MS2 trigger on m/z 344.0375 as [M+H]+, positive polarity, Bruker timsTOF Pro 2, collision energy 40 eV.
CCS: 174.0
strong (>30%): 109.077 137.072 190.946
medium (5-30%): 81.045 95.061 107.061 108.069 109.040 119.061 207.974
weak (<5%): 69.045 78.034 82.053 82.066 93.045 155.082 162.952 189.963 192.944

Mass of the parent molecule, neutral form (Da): 343.0291. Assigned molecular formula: C14H12Cl2FN3O2. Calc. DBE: 9. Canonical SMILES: O=C(NC1(c2ncc[nH]2)CCOC1)c1cc(F)c(Cl)cc1Cl.
